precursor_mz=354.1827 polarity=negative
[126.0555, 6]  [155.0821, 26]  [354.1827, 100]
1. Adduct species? [M-H]-
2. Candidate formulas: C20H25N3O3 (+1.1 ppm), C17H32ClF2NS (-3.5 ppm), C10H26FN9O2S (-4.1 ppm); 21 CHNOPSFCl formulas within 5 ppm
3. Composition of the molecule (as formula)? C20H25N3O3
4. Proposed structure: CC1(C(=O)NC2CC(=O)N(C3CC3c3ccccc3)C2)CCC(=O)NC1
5. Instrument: Orbitrap ID-X
6. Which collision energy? NCE 20%
